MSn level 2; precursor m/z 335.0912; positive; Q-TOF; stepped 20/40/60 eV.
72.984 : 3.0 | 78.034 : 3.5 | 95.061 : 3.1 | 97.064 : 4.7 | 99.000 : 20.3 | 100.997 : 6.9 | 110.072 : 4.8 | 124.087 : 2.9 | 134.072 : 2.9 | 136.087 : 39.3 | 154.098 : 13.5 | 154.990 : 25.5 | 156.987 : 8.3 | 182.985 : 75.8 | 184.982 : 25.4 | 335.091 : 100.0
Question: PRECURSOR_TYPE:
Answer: [M+H]+
Question: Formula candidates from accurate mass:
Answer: C12H15F5O5 (-0.1 ppm), C20H14O5 (-0.6 ppm), C15H15ClN4O3 (+2.0 ppm), C17H15FO6 (-4.0 ppm), C11H21Cl2FN2O4 (-6.9 ppm); 96 CHNOPSFCl formulas within 10 ppm
Question: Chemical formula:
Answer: C15H15ClN4O3
Question: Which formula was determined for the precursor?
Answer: C15H16ClN4O3+
Question: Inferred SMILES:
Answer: Cc1nnc2n1CC(NC(=O)c1cc(Cl)c3c(c1)OCO3)CC2
